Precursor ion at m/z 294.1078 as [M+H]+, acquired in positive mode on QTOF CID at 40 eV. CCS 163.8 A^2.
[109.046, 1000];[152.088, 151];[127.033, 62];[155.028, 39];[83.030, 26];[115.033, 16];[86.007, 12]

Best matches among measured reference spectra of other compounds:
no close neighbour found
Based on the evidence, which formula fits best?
C14H16FN3OS
Any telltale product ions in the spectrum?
109.046 = fluorobenzyl
Structure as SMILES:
CN(CC(=O)N(C)c1nccs1)Cc1cccc(F)c1
